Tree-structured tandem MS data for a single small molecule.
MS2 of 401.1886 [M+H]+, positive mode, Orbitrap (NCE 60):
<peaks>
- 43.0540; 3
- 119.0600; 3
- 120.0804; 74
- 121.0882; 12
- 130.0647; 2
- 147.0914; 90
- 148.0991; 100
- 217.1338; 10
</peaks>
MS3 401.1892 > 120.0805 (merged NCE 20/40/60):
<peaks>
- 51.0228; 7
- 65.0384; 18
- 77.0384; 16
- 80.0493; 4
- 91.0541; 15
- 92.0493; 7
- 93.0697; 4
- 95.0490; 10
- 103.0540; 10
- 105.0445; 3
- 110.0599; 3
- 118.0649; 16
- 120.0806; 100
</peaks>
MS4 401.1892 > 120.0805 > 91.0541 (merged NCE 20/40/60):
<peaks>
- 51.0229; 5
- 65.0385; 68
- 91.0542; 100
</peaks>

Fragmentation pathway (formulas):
C22H29N2O3S+ -(C14H19NO3S)-> C8H10N+ -(CH3N)-> C7H7+
Formula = C22H28N2O3S
Smiles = Cc1cc(C)c(S(=O)(=O)Nc2ccc3c(c2)N(C(=O)C(C)C)CCC3)cc1C
